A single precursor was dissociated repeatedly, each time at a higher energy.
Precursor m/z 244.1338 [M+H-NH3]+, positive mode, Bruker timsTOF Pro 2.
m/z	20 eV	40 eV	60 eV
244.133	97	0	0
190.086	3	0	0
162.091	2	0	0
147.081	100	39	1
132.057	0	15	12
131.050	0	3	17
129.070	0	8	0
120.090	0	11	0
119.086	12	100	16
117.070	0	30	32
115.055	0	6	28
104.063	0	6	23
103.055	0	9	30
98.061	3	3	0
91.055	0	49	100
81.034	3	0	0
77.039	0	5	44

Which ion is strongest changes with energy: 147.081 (C10H11O+) at the low end, 91.055 (C7H7+) at the high end.
1. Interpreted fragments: 147.081 C10H11O+; 132.057 C9H8O+; 131.050 C9H7O+; 119.086 C9H11+; 117.070 C9H9+; 115.055 C9H7+; 104.063 C8H8+; 103.055 C8H7+
2. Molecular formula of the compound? C15H20N2O2
3. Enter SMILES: C1c2c(C)cccc2OCC1NC(=O)C1CC(N)C1
